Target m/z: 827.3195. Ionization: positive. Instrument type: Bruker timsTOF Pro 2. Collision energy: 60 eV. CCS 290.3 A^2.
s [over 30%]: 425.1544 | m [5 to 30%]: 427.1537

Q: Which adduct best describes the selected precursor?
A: [2M+Na]+
Q: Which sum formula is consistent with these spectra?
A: C18H30N2O4S2
